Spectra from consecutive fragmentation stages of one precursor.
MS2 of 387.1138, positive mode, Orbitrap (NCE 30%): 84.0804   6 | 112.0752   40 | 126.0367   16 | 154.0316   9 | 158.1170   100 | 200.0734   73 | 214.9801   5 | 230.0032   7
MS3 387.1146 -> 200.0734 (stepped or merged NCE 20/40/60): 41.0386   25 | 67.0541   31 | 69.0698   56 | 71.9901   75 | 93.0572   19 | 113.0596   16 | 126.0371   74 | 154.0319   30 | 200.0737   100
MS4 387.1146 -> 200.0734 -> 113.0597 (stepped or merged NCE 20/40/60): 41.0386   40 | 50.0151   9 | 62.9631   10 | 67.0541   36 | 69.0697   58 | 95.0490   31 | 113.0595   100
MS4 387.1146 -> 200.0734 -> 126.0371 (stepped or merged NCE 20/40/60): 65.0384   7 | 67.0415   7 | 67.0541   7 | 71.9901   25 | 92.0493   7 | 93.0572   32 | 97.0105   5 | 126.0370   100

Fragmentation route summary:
C17H24ClN2O4S+ -(C8H10ClNO2)-> C9H14NO2S+ -(C3H5NS)-> C6H9O2+
C17H24ClN2O4S+ -(C8H10ClNO2)-> C9H14NO2S+ -(C3H6O2)-> C6H8NS+
{"adduct": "[M+H]+", "formula": "C17H23ClN2O4S", "smiles": "CCOC(=O)C1CCN(C(=S)Nc2cc(OC)c(Cl)cc2OC)CC1"}
